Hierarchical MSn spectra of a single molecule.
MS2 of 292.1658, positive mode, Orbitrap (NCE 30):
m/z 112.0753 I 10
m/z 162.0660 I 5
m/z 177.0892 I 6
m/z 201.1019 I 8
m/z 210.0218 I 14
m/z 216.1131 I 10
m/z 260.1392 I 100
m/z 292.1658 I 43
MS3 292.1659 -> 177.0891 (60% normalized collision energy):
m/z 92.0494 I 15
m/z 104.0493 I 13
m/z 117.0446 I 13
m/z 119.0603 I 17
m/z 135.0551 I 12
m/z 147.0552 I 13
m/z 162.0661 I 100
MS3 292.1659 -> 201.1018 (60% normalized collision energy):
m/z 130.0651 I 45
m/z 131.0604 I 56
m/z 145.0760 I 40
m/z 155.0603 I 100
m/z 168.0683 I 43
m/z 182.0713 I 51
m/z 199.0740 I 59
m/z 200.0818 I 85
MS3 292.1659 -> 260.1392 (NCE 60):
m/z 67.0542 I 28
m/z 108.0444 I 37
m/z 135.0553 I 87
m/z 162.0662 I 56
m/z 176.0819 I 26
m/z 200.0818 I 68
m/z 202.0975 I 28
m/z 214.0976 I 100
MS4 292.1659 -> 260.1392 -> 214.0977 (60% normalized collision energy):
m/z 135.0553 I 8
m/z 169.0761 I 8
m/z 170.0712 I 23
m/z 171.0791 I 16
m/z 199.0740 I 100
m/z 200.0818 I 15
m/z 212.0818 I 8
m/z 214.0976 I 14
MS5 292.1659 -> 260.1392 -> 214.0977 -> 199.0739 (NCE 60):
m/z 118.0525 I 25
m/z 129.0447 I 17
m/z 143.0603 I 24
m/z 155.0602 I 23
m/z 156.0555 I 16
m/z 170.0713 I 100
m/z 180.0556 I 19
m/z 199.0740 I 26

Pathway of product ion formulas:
C15H22N3O3+ -(C6H11O2)-> C9H11N3O+
C15H22N3O3+ -(C3H9NO2)-> C12H13N2O+
C15H22N3O3+ -(CH4O)-> C14H18N3O2+ -(C2H6O)-> C12H12N3O+ -(CH3)-> C11H9N3O+
Question: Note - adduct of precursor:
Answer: [M+H]+
Question: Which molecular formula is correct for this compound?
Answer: C15H21N3O3
Question: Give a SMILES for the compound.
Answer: COC1(CNc2cc(C)nc3onc(C)c23)CCOCC1
